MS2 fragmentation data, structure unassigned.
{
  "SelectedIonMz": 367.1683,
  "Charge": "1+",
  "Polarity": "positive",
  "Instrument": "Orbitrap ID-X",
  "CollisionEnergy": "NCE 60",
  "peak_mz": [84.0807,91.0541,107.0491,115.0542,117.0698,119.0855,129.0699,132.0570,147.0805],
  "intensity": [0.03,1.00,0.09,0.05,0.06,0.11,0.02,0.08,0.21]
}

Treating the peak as [M+H]+ leaves a neutral of 367.1683 - 1.0073 = 366.1610 Da.
39 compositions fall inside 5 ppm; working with C18H26N2O4S (-0.8 ppm; RDBE 7).
Fragment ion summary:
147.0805 C10H11O+, loss of C8H16N2O3S
132.0570 C9H8O+, loss of C9H19N2O3S
119.0855 C9H11+, loss of C9H16N2O4S
107.0491 C7H7O+, loss of C11H20N2O3S
91.0541 C7H7+, loss of C11H20N2O4S
Each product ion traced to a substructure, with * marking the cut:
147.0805 *C1(c2ccccc2OC)CC1
132.0570 *Oc1ccccc1C1(*)CC1
119.0855 *c1ccccc1C1(*)CC1
107.0491 *c1ccccc1OC
Formula C18H26N2O4S - structure CCS(=O)(=O)N1CCC(NC(=O)C2(c3ccccc3OC)CC2)CC1.
